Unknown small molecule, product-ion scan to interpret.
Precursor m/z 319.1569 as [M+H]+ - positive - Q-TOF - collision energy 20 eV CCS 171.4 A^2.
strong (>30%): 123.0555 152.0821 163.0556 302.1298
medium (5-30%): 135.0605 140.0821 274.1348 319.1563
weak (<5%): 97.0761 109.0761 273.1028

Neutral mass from [M+H]+: 319.1569 - 1.0073 = 318.1496 Da.
Candidates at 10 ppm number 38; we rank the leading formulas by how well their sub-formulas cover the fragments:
C16H19FN4O2 +1.3 ppm, 96%
C8H21ClF2N8O +0.4 ppm, 70%
C17H23N2O2P -0.3 ppm, 62%
C18H23ClN2O -0.8 ppm, 60%
Final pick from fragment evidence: C16H19FN4O2, at +1.3 ppm, RDBE 9.
Fragment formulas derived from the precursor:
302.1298 C16H17FN3O2+, loss of ammonia (H3N)
274.1348 C15H17FN3O+, loss of formamide (or NH3 + CO) (CH3NO)
273.1028 C15H14FN2O2+, loss of CH6N2
163.0556 C10H8FO+, loss of C6H12N4O
152.0821 C7H10N3O+, loss of C9H10FNO
140.0821 C6H10N3O+, loss of C10H10FNO
135.0605 C9H8F+, loss of C7H12N4O2
123.0555 C6H7N2O+, loss of C10H13FN2O
97.0761 C5H9N2+, loss of C11H11FN2O2
Annotation: Cc1cc(C(=O)NCC(Cc2ccc(F)cc2)C(N)=O)n(C)n1, C16H19FN4O2
